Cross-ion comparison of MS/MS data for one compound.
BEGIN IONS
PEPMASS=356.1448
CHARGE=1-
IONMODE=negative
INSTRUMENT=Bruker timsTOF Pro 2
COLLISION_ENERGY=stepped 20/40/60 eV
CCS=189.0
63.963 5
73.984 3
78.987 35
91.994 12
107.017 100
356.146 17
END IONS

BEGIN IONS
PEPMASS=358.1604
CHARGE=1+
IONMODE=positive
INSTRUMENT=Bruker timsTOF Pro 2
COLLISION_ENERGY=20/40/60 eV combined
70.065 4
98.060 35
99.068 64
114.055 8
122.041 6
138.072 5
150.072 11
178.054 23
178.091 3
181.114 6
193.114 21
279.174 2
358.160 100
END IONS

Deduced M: 357.1521 from 356.1448 as [M-H]-, 357.1531 from 358.1604 as [M+H]+.
1. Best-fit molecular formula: C16H24FN3O3S
2. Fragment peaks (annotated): from the [M-H]- precursor, 107.017 C3H7O2S-, 78.987 CH3O2S-, 63.963 O2S-
3. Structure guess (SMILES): CC(C(=O)NCCN1CCN(c2ccc(F)cc2)CC1)S(C)(=O)=O
